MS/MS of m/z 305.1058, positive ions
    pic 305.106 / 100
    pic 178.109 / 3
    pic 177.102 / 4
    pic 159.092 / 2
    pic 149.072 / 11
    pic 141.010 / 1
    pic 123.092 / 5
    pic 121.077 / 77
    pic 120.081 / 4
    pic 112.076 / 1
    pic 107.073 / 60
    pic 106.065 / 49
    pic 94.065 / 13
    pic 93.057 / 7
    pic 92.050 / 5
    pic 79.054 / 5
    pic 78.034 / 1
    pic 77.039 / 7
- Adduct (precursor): [M+H]+
- What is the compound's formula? C16H17ClN2O2
- Exam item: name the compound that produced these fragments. 3-(4-chlorophenoxy)-N-[(6-methylpyridin-3-yl)methyl]propanamide
- Any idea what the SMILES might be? Cc1ccc(CNC(=O)CCOc2ccc(Cl)cc2)cn1
- Instrument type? Bruker timsTOF Pro 2
- Which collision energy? 20/40/60 eV combined
- Collision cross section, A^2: 160.4
